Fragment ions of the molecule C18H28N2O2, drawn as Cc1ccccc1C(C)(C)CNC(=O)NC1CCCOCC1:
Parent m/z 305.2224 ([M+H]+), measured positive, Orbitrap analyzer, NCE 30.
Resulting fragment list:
43.0177: 2 <C2H3O+>, 58.0648: 2 <C3H8N+>, 72.0803: 3 <C4H10N+>, 81.0695: 63 <C6H9+>, 99.0800: 99 <C6H11O+>, 105.0693: 3, 116.1065: 100 <C6H14NO+>, 176.0486: 3, 179.0618: 3
